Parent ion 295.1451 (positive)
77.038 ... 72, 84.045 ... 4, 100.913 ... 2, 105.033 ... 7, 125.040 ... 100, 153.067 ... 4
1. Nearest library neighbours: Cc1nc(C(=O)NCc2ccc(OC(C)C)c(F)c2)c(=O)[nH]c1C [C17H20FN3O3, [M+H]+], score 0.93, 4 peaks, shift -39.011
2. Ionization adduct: [M+H]+
3. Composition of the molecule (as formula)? C15H19FN2O3
4. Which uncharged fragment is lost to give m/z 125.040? C8H14N2O2
5. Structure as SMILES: CC(C)Oc1ccc(CNC(=O)C2CCC(=O)N2)cc1F
6. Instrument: Bruker timsTOF Pro 2
7. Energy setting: 60 eV
8. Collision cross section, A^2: 182.3
